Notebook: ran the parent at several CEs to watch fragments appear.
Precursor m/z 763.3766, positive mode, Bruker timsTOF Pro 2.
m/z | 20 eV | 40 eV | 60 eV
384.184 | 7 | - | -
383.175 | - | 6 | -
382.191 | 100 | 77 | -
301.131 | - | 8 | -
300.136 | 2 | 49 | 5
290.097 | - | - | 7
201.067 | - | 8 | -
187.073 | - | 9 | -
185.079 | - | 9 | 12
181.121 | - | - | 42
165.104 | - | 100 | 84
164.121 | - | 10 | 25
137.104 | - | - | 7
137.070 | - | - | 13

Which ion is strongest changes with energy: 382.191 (C17H28N5O3S+) at the low end, 165.104 (C9H13N2O+) at the high end.
Q: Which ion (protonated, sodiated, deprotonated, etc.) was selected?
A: [2M+H]+
Q: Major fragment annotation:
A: 382.191 C17H28N5O3S+, 165.104 C9H13N2O+, 137.070 C7H9N2O+
Q: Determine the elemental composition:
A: C17H27N5O3S
Q: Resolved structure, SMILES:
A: CCc1nn(C)c(CC)c1S(=O)(=O)NC1CCCOC1c1cnn(C)c1
